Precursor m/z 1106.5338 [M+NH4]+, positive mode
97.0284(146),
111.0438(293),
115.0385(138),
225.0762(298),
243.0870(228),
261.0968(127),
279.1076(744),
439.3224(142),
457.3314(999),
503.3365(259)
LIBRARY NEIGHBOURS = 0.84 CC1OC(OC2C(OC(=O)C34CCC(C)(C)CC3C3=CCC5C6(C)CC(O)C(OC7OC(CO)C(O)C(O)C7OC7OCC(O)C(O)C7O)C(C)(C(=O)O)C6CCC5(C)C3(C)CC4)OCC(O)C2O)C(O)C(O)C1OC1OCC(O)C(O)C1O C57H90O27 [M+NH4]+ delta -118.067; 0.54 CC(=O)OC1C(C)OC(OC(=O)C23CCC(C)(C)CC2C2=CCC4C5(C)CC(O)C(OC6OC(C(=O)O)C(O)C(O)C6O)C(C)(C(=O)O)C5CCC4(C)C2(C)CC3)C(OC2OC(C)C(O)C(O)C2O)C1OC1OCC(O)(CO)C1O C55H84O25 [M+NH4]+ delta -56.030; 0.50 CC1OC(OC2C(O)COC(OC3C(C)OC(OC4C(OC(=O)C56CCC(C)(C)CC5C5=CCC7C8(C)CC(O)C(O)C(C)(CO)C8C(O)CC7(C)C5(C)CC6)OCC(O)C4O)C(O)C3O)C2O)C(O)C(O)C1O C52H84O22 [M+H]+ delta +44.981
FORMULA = C52H80O24
PRECURSOR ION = C52H84NO24+
NP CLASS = Terpenoids > Triterpenoids
SMILES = CC1(C(=O)O)C(OC2OC(C(=O)O)C(O)C(O)C2O)C(O)CC2(C)C1CCC1(C)C2CC=C2C3CC(C)(C)CCC3(C(=O)OC3OCC(O)C(O)C3OC3OC(C)C(OC4OCC(O)C(O)C4O)C(O)C3O)CCC21C
NAME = 3-GluA-28-Xyl(1-4)Rha(1-2)Ara Medicagenic acid (NMR)
MAIN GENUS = Medicago
INSTRUMENT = Orbitrap ID-X
COLLISION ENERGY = NCE 15
